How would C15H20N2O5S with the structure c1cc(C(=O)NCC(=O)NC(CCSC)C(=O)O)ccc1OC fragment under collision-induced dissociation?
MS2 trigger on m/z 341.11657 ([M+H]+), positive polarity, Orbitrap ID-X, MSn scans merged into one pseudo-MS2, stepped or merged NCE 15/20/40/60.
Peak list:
Mz: [192.06537, 150.05823, 135.04390, 133.03173, 125.05954, 104.05276, 95.04903, 92.02557, 77.03847, 64.03066, 61.01055, 56.04940]
rel: [395, 116, 999, 70, 74, 112, 104, 180, 202, 61, 101, 109]
assignment: ["C10H10NO3+", "C5H12NO2S+", "C8H7O2+", "C5H9O2S+", null, "C4H10NS+", "C6H7O+", "C6H4O+", "C6H5+", "C5H4+", "C2H5S+", "C3H6N+"]
